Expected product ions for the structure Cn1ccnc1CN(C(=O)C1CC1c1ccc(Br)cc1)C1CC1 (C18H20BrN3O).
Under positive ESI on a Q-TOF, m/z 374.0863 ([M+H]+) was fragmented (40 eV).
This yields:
<pre>
83.060 , 3 <C4H7N2+>
95.061 , 100 <C5H7N2+>
116.063 , 4 <C9H8+>
144.058 , 44 <C8H6N3+>
152.119 , 6 <C8H14N3+>
</pre>
